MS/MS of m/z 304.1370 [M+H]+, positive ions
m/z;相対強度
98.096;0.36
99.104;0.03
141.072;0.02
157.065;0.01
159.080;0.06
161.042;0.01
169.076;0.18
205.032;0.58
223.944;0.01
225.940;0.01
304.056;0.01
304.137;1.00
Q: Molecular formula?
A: C17H21NO2S
Q: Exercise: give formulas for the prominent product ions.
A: 205.032 C11H9O2S+; 98.096 C6H12N+
Q: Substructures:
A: sulfonamide, benzene ring, piperidine
Q: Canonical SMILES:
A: Cc1ccc2cc(S(=O)(=O)N3CCC(C)CC3)ccc2c1
Q: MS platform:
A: Orbitrap ID-X
Q: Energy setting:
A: NCE 20
